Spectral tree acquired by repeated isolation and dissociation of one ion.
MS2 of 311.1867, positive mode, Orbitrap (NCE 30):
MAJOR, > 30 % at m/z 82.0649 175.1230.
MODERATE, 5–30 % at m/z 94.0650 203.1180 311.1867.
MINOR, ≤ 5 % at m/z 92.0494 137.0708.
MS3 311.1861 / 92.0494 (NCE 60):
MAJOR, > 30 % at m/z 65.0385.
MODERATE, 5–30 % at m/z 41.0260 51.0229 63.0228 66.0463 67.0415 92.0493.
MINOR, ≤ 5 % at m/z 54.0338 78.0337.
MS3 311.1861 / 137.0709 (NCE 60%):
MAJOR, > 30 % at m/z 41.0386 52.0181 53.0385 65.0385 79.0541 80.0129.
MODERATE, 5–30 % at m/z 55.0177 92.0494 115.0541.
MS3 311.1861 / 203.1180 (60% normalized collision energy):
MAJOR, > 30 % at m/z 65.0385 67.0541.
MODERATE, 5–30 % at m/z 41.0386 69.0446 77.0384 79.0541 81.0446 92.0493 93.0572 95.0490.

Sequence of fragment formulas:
C18H23N4O+, minus C12H17N3O gives C6H6N+
C18H23N4O+, minus C11H14N2 gives C7H9N2O+
C18H23N4O+, minus C6H8N2 gives C12H15N2O+
Q: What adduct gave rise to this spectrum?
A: [M+H]+
Q: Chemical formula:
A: C18H22N4O
Q: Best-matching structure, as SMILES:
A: c1(=O)ccc(C2CC2)nn1C1CCN(Cc2cccnc2)CC1
